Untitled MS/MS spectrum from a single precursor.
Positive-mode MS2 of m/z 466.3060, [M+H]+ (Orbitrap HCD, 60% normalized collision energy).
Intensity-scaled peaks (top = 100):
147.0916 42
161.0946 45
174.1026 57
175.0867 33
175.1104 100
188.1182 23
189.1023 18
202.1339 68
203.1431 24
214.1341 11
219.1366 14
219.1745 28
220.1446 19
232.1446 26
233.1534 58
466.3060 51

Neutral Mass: 465.2991
Formula: C28H39N3O3
Class: Organic oxygen compounds > Organooxygen compounds > Carbonyl compounds
Groups: ketone; phenol; alcohol; aniline nitrogen; benzene ring; imidazole
Smiles: Cc1cc2nc(NCCCO)n(CC(=O)c3cc(C(C)(C)C)c(O)c(C(C)(C)C)c3)c2cc1C
